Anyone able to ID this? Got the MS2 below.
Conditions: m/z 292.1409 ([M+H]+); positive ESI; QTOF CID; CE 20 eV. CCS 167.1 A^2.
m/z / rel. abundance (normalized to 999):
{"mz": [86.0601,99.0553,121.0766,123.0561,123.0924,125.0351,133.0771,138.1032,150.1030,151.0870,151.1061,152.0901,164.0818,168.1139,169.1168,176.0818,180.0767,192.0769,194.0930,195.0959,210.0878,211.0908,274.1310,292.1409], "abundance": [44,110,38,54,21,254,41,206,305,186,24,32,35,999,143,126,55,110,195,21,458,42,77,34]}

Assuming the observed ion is [M+H]+, M is 292.1409 - 1.0073 = 291.1336 Da.
Got 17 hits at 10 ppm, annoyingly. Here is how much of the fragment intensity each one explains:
C13H17N5O3 +1.7 ppm, 81%
C10H18FN5O4 -2.3 ppm, 59%
C11H22N3O4P -4.0 ppm, 59%
C8H18ClN9O +4.6 ppm, 77%
C10H21N5O3S -9.9 ppm, 61%
C13H17N5O3 is favoured by the fragmentation data (+1.7 ppm; RDBE 8).
Here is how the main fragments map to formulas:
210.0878 C9H12N3O3+, loss of C4H6N2
194.0930 C9H12N3O2+, loss of C4H6N2O
168.1139 C8H14N3O+, loss of C5H4N2O2
151.0870 C8H11N2O+, loss of C5H7N3O2
150.1030 C8H12N3+, loss of C5H6N2O3
138.1032 C7H12N3+, loss of C6H6N2O3
125.0351 C5H5N2O2+, loss of C8H13N3O
The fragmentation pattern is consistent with Cc1cc(NC(=O)NC2CCOC2c2cnn(C)c2)no1, formula C13H17N5O3.
